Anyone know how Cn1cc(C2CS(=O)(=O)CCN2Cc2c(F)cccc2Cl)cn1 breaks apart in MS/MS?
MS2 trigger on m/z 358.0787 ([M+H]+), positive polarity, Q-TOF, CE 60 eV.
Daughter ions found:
**Large** 143.006 [C7H5ClF+]
**Medium** 107.029 [C7H4F+] / 108.037 [C7H5F+]
**Small** 116.990 / 83.029
Collision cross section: 176.7
